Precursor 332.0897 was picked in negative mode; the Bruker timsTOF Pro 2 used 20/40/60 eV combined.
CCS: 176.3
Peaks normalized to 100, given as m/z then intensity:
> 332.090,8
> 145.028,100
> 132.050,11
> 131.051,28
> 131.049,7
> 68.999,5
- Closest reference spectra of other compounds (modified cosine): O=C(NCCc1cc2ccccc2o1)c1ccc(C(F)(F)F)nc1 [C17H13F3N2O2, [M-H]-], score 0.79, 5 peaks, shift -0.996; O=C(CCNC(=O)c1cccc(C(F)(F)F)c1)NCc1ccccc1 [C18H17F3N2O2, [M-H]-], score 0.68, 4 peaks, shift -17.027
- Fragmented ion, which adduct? [M-H]-
- Neutral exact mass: 333.0977
- Identify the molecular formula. C18H14F3NO2
- For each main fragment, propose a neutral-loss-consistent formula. 145.028 C7H4F3-; 131.049 C9H7O-
- Which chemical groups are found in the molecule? amide, benzene ring, furan, trifluoromethyl
- Compound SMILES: O=C(NCCc1cc2ccccc2o1)c1ccccc1C(F)(F)F
